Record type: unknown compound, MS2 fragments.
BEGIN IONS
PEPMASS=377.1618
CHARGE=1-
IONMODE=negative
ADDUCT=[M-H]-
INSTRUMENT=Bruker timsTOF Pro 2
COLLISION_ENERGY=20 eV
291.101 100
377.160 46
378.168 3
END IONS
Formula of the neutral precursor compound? C21H22N4O3
Structure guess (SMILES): c1c(C(=O)Nc2ccc(OCC(=O)NCC)cc2)ccc2nc(C)c(C)nc12
